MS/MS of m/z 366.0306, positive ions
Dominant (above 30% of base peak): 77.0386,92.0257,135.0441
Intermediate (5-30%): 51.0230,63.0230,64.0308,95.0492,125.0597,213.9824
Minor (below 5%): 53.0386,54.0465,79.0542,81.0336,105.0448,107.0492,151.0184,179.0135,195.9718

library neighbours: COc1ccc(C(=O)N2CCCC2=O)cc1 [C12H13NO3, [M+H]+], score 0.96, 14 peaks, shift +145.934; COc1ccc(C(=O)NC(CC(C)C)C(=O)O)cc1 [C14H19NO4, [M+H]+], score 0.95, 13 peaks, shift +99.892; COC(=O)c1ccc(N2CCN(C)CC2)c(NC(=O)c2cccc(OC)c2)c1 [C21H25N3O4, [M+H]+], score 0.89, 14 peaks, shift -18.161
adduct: [M+H]+
formula: C17H13Cl2NO4
fragments: 213.9824 C9H6Cl2NO+; 135.0441 C8H7O2+; 95.0492 C6H7O+; 79.0542 C6H7+; 77.0386 C6H5+; 64.0308 C5H4+; 63.0230 C5H3+
smiles: COc1ccc(C(=O)CC2(O)C(=O)Nc3c(Cl)ccc(Cl)c32)cc1
name: YK-4-279
instrument: Orbitrap ID-X, MSn scans merged into one pseudo-MS2
collision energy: stepped or merged NCE 15/20/40/60
